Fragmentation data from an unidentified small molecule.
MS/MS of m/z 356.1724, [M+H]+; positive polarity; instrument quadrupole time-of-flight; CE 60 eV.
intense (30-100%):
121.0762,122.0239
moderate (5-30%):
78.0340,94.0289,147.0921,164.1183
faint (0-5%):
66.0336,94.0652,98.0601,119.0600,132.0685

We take [M+H]+, so the intact neutral weighs 356.1724 - 1.0073 = 355.1651 Da.
For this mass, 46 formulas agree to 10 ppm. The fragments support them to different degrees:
C15H22FN5O4 -1.3 ppm, 100%
C18H21N5O3 +1.9 ppm, 100%
C16H26N3O4P -2.7 ppm, 100%
C17H26ClN3O3 -3.2 ppm, 100%
Rather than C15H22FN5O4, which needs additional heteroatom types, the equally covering C18H21N5O3 is selected (+1.9 ppm, RDBE 11).
Peak-by-peak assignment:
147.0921 C9H11N2+, loss of C9H11N3O3
122.0239 C6H4NO2+, loss of C12H18N4O
121.0762 C7H9N2+, loss of C11H13N3O3
94.0289 C5H4NO+, loss of C13H18N4O2
78.0340 C5H4N+, loss of C13H18N4O3
Putative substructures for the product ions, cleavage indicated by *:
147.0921 *CCN(CC*)c1ccccn1
122.0239 *C(=O)c1ccc(O)nc1
94.0289 *c1ccc(O)nc1
78.0340 *c1ccccn1
Hence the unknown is O=C(NCCC(=O)N1CCN(c2ccccn2)CC1)c1ccc(O)nc1, corresponding to C18H21N5O3.
